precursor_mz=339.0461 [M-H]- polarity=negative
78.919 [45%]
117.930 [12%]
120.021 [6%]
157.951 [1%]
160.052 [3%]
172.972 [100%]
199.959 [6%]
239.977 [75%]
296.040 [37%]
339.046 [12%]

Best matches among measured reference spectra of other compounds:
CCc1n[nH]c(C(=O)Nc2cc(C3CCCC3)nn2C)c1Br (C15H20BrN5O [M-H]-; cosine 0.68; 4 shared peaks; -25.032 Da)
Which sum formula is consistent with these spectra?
C13H17BrN4O2
Major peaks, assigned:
296.040 C12H15BrN3O-, 239.977 C8H7BrN3O-, 199.959 C6H5BrN2O-, 172.972 C5H6BrN2-, 78.919 Br-
Is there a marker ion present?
78.919 = bromide
Does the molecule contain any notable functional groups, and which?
amide, lactam, piperidine, pyrazole, aryl bromide
Name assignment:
(4aR,7aS)-1-(4-bromo-3-ethyl-1H-pyrazole-5-carbonyl)-octahydro-1H-pyrrolo[3,4-b]pyridin-5-one
Suggested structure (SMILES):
CCc1n[nH]c(C(=O)N2CCCC3C(=O)NCC32)c1Br
Which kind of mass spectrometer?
Bruker timsTOF Pro 2
Collision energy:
40 eV
CCS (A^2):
171.7
